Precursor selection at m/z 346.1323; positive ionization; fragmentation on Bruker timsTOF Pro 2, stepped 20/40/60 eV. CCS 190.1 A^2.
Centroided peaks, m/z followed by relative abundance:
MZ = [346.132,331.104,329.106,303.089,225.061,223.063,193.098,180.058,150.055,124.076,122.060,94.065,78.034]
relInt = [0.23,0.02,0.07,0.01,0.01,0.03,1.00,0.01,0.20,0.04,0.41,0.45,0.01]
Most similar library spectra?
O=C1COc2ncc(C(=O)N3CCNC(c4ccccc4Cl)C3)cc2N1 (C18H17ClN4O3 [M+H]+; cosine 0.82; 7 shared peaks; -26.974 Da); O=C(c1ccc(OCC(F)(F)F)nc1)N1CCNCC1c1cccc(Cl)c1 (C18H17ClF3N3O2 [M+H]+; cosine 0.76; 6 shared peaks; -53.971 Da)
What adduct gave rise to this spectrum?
[M+H]+
What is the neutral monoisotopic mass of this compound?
345.1244
Formulas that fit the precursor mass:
C18H20ClN3O2 (+1.8 ppm), C11H23NO11 (-6.0 ppm), C12H19N5O7 (-9.9 ppm); 66 CHNOPSFCl formulas within 10 ppm
Proposed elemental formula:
C18H20ClN3O2
Deduce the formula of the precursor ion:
C18H21ClN3O2+
Which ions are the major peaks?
329.106 C18H18ClN2O2+; 193.098 C10H13N2O2+; 150.055 C8H8NO2+; 124.076 C7H10NO+; 122.060 C7H8NO+; 94.065 C6H8N+
Functional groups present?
amide, secondary amine, benzene ring, piperazine, aryl chloride
Enter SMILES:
C1(c2nc(C)c(C(=O)N3CCNCC3c3cccc(Cl)c3)o2)CC1
